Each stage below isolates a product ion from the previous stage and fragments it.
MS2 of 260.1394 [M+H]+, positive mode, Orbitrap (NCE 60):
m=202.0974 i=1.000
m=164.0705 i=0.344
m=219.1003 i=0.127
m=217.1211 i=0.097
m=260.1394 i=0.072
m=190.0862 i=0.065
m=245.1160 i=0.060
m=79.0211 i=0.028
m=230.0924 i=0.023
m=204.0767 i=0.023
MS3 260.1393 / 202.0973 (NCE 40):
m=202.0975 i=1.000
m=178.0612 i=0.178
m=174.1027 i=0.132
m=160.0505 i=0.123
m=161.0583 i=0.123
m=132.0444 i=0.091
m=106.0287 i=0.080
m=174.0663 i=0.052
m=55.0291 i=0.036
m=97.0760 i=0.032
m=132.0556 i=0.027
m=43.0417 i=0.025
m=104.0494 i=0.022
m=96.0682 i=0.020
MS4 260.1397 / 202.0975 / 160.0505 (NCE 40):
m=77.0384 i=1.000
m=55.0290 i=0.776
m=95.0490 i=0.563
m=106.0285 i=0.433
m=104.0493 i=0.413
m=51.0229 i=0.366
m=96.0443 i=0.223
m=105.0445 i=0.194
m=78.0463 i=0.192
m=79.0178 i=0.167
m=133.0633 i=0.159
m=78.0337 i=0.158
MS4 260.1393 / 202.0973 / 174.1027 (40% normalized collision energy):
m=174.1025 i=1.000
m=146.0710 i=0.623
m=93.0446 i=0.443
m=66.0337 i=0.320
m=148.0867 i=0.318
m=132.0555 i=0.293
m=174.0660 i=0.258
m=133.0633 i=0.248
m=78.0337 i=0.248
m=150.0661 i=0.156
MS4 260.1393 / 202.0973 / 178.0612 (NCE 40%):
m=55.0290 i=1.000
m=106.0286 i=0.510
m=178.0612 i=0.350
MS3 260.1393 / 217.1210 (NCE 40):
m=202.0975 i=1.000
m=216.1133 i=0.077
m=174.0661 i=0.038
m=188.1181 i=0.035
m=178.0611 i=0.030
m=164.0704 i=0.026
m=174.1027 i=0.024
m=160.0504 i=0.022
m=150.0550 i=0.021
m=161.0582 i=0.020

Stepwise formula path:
C14H18N3O2+, minus C3H6O gives C11H12N3O+, minus C3H6 gives C8H6N3O+
C14H18N3O2+, minus C3H6O gives C11H12N3O+, minus CO gives C10H12N3+
C14H18N3O2+, minus C2H3O gives C12H15N3O+
Question: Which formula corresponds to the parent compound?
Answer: C14H17N3O2
Question: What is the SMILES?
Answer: COc1cc(OC)cc(-c2nnc3n2CCCC3)c1
